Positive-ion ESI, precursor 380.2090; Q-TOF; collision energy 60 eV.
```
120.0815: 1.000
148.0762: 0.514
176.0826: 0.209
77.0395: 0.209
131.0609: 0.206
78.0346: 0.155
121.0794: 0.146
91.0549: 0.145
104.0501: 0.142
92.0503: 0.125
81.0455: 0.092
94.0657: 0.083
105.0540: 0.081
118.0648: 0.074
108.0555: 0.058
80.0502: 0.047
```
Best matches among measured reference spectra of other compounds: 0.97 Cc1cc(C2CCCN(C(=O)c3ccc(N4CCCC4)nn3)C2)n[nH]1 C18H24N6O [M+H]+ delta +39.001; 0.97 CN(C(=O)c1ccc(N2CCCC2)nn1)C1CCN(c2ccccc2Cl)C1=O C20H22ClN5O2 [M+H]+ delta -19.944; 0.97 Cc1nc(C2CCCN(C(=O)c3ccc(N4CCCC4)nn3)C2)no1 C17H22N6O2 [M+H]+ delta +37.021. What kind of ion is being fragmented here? [M+H]+. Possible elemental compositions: C13H27ClFN9O (+1.6 ppm), C21H25N5O2 (+2.4 ppm), C16H31FN3O4P (-5.0 ppm), C16H25F4N5O (+5.8 ppm), C18H26F5N3 (-7.8 ppm); 43 CHNOPSFCl formulas within 10 ppm. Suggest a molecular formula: C21H25N5O2. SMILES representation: CCN(C(=O)c1ccc(N2CCCC2)nn1)C1CCN(c2ccccc2)C1=O.
